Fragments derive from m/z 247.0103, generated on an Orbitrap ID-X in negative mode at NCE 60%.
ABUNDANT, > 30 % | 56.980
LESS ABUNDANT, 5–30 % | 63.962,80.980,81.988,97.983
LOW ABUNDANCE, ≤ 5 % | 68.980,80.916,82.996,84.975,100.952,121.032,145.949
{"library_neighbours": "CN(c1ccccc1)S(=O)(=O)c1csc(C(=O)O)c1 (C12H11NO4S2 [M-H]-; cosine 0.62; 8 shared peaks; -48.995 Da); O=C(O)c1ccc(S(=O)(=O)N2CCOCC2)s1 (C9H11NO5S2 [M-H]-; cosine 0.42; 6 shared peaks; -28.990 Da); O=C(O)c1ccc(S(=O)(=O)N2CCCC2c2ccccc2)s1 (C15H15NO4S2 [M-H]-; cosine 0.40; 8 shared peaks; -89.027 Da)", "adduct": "[M-H]-", "formula": "C9H12O4S2", "fragments": "97.983 C4H2OS-; 81.988 C4H2S-; 80.980 C4HS-; 63.962 O2S-; 56.980 C2HS-", "rdbe": "4", "name": "5-(2-Methyl-propane-2-sulfonyl)-thiophene-2-carboxylic acid", "smiles": "CC(C)(C)S(=O)(=O)c1ccc(C(=O)O)s1"}
